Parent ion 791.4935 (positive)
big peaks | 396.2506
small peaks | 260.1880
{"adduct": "[2M+H]+", "formula": "C21H29N7O", "fragments": "396.2506 C21H30N7O+", "smiles": "CN1CC2CN(c3cc4c(nn3)CCN(C(=O)NCC3(CC#N)CC3)C4)CC2C1", "instrument": "Bruker timsTOF Pro 2", "collision_energy": "stepped 20/40/60 eV", "ccs": "274.6"}
